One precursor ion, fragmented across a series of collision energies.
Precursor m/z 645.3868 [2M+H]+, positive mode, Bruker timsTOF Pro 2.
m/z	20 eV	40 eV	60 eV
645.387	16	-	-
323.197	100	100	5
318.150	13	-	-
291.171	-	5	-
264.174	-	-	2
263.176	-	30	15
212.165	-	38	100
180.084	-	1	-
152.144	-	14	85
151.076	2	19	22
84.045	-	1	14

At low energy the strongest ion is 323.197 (C17H27N2O4+), but at high energy 212.165 (C12H22NO2+) outgrows it.
Q: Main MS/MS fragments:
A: 323.197 C17H27N2O4+, 263.176 C15H23N2O2+, 212.165 C12H22NO2+, 152.144 C10H18N+, 151.076 C9H11O2+, 84.045 C4H6NO+
Q: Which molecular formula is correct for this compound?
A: C17H26N2O4
Q: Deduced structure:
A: COC(=O)C1CC(C2CCCCC2)CN1C(=O)C1CCC(=O)N1
Q: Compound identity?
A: methyl 4-cyclohexyl-1-(5-oxopyrrolidine-2-carbonyl)pyrrolidine-2-carboxylate
